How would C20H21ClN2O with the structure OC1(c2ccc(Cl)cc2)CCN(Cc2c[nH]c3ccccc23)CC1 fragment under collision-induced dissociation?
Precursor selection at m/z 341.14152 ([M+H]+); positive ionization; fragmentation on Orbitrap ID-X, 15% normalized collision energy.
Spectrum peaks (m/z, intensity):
130.06507	70	C9H8N+
194.07331	82	C11H13ClN+
212.08408	100	C11H15ClNO+
